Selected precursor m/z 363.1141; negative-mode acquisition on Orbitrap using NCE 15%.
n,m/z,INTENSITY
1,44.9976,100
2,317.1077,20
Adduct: [M+HCOO]-
Formula: C15H18N4O2S
Fragments: 317.1077 C15H17N4O2S-
Smiles: CC(=O)Nc1cnn(C2CCN(C(=O)c3cc(C)cs3)C2)c1
